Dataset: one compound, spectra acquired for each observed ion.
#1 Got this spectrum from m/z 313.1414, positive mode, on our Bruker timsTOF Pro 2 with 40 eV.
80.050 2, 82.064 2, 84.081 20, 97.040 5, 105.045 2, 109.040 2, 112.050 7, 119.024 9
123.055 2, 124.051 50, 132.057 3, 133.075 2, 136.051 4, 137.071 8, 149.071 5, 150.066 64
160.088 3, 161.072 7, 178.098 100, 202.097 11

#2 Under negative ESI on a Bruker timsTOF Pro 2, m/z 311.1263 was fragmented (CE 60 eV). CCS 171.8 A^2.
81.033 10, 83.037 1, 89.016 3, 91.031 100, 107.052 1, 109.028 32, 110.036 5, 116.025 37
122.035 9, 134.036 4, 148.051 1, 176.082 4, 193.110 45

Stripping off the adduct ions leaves 312.1341 from 313.1414 as [M+H]+, 312.1336 from 311.1263 as [M-H]-.
FORMULA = C15H16N6O2
FRAGMENTS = from the [M-H]- precursor, 193.110 C9H13N4O-; 122.035 C5H4N3O-; 116.025 C6H2N3-; 91.031 C5H3N2-; 81.033 C5H5O-
SMILES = N#Cc1c[nH]c(C(=O)NC2CCCN(c3ncc[nH]c3=O)C2)c1
NAME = 4-cyano-N-[1-(3-oxo-3,4-dihydropyrazin-2-yl)piperidin-3-yl]-1H-pyrrole-2-carboxamide
